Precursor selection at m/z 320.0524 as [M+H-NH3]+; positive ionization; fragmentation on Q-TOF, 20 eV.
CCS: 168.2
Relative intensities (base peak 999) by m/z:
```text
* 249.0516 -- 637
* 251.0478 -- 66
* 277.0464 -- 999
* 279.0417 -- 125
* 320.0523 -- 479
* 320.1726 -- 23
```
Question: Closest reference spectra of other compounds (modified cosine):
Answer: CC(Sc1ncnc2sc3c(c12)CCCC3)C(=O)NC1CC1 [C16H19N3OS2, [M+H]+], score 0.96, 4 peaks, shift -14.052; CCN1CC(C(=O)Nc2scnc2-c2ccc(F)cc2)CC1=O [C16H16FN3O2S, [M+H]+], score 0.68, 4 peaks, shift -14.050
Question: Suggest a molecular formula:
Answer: C14H16N4O2S2
Question: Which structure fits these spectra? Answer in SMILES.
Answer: n1cnc(SC(C)C(=O)NC(N)=O)c2c3c(sc12)CCCC3
Question: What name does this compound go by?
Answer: (2-{8-thia-4,6-diazatricyclo[7.4.0.0,2,7]trideca-1(9),2,4,6-tetraen-3-ylsulfanyl}propanoyl)urea
